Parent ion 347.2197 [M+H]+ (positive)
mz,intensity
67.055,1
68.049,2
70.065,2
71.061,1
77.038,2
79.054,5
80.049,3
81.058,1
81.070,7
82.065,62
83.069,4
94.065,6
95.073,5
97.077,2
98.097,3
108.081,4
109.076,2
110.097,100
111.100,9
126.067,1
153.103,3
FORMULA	C17H26N6O2
FRAGMENTS	110.097 C7H12N+, 82.065 C5H8N+, 81.070 C6H9+
SMILES	CNC(=O)Cc1noc(CN2CCCCC2Cn2nc(C)cc2C)n1
INSTRUMENT	Bruker timsTOF Pro 2
COLLISION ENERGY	60 eV
CCS	176.5
